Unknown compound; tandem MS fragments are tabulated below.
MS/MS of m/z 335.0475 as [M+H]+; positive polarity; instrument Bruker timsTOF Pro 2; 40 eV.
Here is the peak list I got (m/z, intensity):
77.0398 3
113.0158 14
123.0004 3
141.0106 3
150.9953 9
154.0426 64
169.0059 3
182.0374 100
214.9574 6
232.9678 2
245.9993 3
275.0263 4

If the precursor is [M+H]+, then M = 335.0475 - 1.0073 = 334.0402 Da.
formula_candidates=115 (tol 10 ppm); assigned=C12H15ClN2O5S; error=+3.6 ppm; rdbe=6
The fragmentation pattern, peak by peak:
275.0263 C10H12ClN2O3S+, loss of acetic acid (C2H4O2)
245.9993 C9H9ClNO3S+, loss of C3H7NO2
214.9574 C8H4ClO3S+, loss of C4H12N2O2
182.0374 C9H9ClNO+, loss of C3H7NO4S
154.0426 C8H9ClN+, loss of C4H7NO5S
Here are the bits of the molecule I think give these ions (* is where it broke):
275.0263 *CNS(=O)(=O)c1cc(C(=O)NC)cc(Cl)c1C
245.9993 *S(=O)(=O)c1cc(C(=O)NC)cc(Cl)c1C
214.9574 *C(=O)c1cc(Cl)c(C)c(S(*)(=O)=O)c1
182.0374 *c1cc(C(=O)NC)cc(Cl)c1C
Output: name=3-[3-chloro-2-methyl-5-(methylcarbamoyl)benzenesulfonamido]propanoic acid; formula=C12H15ClN2O5S; smiles=CNC(=O)c1cc(Cl)c(C)c(S(=O)(=O)NCCC(=O)O)c1
